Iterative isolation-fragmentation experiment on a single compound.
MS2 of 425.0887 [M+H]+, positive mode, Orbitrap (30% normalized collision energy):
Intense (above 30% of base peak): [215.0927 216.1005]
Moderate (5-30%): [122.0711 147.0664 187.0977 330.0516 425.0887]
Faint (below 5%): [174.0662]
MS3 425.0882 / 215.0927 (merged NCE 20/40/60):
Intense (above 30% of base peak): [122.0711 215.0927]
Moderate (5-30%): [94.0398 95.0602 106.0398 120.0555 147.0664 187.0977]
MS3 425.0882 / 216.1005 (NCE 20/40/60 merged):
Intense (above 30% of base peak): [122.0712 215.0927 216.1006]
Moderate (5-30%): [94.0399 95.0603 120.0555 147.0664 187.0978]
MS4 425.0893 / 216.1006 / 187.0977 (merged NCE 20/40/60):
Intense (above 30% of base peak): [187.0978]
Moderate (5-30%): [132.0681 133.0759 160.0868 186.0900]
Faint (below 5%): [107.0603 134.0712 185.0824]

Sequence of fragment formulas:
C18H16F3N4O3S+, minus C7H5F3O2S gives C11H11N4O+
C18H16F3N4O3S+, minus C7H4F3O2S gives C11H12N4O+, minus CHO gives C10H11N4+
Formula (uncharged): C18H15F3N4O3S. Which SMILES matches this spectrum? O=S(=O)(NCCn1ccn2nc(-c3ccco3)cc12)c1ccc(C(F)(F)F)cc1.
